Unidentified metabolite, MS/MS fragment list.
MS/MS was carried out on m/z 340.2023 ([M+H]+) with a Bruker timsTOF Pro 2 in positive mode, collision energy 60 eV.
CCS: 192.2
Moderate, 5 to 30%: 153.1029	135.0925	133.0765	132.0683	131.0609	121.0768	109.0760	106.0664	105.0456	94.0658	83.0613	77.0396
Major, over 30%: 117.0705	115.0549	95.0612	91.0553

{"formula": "C20H25N3O2", "smiles": "Cn1cc(C2CN(C(=O)CCC=Cc3ccccc3)CC2CO)cn1", "name": "1-[(3S,4R)-3-(hydroxymethyl)-4-(1-methyl-1H-pyrazol-4-yl)pyrrolidin-1-yl]-5-phenylpent-4-en-1-one"}
